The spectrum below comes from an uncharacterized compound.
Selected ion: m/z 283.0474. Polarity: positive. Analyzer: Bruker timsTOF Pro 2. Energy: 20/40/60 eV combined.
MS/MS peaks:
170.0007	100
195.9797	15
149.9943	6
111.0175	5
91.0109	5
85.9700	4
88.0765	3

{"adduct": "[M+H]+", "formula": "C8H9F3N4O2S", "name": "3-[(1s,3s)-3-hydroxycyclobutyl]-1-[5-(trifluoromethyl)-1,3,4-thiadiazol-2-yl]urea", "smiles": "O=C(Nc1nnc(C(F)(F)F)s1)NC1CC(O)C1"}
